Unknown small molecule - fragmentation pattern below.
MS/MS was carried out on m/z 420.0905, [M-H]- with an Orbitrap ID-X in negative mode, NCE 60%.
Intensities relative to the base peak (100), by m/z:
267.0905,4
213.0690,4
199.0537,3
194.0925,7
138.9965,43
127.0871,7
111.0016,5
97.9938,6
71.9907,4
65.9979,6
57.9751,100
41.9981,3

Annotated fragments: 138.9965 C5H3N2OS-, 127.0871 C6H11N2O-, 97.9938 C3H2N2S-
Propose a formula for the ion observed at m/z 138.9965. C5H3N2OS-
Proposed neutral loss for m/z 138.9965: C13H16ClN3O2
Suggest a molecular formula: C18H20ClN5O3S
Rings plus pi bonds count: 11
What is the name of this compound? 1-[2-(2-{[(4-CHLOROPHENYL)CARBAMOYL]AMINO}-1,3-THIAZOL-4-YL)ACETYL]PIPERIDINE-4-CARBOXAMIDE
Compound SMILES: C1CN(C(=O)Cc2csc(NC(=O)Nc3ccc(Cl)cc3)n2)CCC1C(N)=O
